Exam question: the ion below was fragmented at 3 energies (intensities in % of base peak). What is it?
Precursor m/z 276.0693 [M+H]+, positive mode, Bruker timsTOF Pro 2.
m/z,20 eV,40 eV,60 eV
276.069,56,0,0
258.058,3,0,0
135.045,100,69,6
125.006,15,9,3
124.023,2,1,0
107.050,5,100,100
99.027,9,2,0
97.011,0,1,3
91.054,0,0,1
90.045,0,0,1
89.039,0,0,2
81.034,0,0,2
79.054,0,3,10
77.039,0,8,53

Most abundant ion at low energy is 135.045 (C8H7O2+); at high energy it is 107.050 (C7H7O+).
Assigned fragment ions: 135.045 C8H7O2+, 125.006 C6H5OS+, 107.050 C7H7O+, 77.039 C6H5+. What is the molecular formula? C14H13NO3S. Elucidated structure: Cc1cscc1C(=O)NCc1ccc(C(=O)O)cc1. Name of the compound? 4-{[(4-methylthiophen-3-yl)formamido]methyl}benzoic acid.
